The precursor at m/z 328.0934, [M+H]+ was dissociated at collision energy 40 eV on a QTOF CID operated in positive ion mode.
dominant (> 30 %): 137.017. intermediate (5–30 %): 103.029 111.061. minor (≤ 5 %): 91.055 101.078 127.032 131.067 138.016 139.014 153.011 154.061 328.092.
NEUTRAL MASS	327.0853
PRECURSOR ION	C14H16F2N3O2S+
FRAGMENTS	137.017 C6H5N2S+, 111.061 C7H8F+
FORMULA	C14H15F2N3O2S
RDBE	8
GROUPS	amide, alcohol, pyridine, thiazole
SMILES	O=C(NCC1(O)CCC(F)(F)CC1)c1nc2cccnc2s1
NAME	N-[(4,4-difluoro-1-hydroxycyclohexyl)methyl]-[1,3]thiazolo[5,4-b]pyridine-2-carboxamide
